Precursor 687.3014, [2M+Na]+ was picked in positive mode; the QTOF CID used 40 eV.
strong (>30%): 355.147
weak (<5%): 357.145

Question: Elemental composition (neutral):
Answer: C18H24N2O2S
Question: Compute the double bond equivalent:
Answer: 8
